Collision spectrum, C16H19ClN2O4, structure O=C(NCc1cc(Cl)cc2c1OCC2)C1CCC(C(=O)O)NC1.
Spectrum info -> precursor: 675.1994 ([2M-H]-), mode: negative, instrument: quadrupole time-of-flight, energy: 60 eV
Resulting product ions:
>30%: 337.096 [C16H18ClN2O4-]
5-30%: 154.051 [C7H8NO3-] 171.078 [C7H11N2O3-] 238.065 [C12H13ClNO2-] 293.107 [C15H18ClN2O2-]
<5%: 127.087 [C6H11N2O-] 153.012 [C8H6ClO-] 182.038 [C9H9ClNO-] 276.079 [C15H15ClNO2-] 320.069 [C16H15ClNO4-]
CCS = 255.0
